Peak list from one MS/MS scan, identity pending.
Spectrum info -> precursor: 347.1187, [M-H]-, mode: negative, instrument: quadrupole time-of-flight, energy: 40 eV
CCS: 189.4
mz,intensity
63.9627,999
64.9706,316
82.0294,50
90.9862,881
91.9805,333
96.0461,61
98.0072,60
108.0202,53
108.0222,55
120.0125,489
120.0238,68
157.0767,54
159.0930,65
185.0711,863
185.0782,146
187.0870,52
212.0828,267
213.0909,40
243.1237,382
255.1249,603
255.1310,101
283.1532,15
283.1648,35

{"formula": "C16H20N4O3S", "groups": "amide; sulfonamide; benzene ring; pyrazole", "smiles": "Cc1ccc(-n2cc(NC(=O)CN3CCCS3(=O)=O)cn2)c(C)c1", "name": "N-[1-(2,4-dimethylphenyl)-1H-pyrazol-4-yl]-2-(1,1-dioxo-1lambda6,2-thiazolidin-2-yl)acetamide"}
